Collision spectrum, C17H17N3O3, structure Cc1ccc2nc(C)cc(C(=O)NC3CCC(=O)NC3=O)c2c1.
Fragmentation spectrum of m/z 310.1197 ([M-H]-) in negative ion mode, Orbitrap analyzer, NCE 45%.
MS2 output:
**INTENSE (>30%)** 41.9981 [CNO-]; 82.0293 [C4H4NO-]; 128.0347; 156.0812 [C11H10N-]
**MODERATE (5-30%)** 97.0402 [C4H5N2O-]; 110.0242 [C5H4NO2-]; 153.0299 [C6H5N2O3-]; 199.0868 [C12H11N2O-]
**FAINT (<5%)** 58.0293 [C2H4NO-]; 66.0343 [C4H4N-]; 125.0350 [C5H5N2O2-]; 181.0761 [C12H9N2-]; 195.0919 [C13H11N2-]; 239.0820 [C14H11N2O2-]; 239.1181 [C15H15N2O-]; 310.1191 [C17H16N3O3-]
